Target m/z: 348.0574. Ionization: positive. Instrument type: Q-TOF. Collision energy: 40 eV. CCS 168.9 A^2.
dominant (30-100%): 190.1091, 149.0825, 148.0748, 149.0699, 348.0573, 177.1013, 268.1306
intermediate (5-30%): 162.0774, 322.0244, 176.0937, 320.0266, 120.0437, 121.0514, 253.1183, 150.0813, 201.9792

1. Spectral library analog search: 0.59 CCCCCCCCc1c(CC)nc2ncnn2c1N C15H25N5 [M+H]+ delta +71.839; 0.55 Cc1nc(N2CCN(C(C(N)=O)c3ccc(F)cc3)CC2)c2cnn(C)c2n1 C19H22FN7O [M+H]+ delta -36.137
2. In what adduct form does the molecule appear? [M+H]+
3. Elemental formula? C13H14BrN7
4. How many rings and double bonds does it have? 10
5. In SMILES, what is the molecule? CCn1cnc2c(N(C)Cc3ncc(Br)cn3)ncnc21
